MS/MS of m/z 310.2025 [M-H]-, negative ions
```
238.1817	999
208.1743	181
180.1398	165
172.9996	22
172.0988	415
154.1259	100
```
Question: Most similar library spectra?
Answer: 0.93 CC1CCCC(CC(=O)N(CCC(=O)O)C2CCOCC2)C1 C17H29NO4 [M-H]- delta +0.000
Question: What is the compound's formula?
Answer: C17H29NO4
Question: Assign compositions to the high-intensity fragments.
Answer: 238.1817 C14H24NO2-; 180.1398 C11H18NO-; 172.0988 C8H14NO3-; 154.1259 C9H16NO-
Question: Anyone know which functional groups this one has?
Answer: carboxylic acid, amide
Question: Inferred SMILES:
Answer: O=C(O)CCN(C(=O)CC1CCCCCC1)C1CCOCC1
Question: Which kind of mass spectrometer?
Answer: Bruker timsTOF Pro 2
Question: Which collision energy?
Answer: 40 eV
Question: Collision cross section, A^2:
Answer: 192.8
